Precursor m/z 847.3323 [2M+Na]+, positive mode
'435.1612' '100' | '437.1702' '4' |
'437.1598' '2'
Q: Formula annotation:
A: C22H22F2N4O2
Q: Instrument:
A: Bruker timsTOF Pro 2
Q: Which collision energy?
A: 40 eV
Q: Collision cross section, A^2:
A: 268.3
